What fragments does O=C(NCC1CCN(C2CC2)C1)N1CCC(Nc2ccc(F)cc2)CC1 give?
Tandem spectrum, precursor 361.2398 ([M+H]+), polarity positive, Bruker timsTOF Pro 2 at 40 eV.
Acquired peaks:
{"peak_list": [[167.1185, 100, "C9H15N2O+"], [125.0715, 9, "C6H9N2O+"], [122.0969, 8, "C8H12N+"], [193.0781, 4, "C10H10FN2O+"], [124.1125, 3, "C8H14N+"]]}
Ion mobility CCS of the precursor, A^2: 195.0
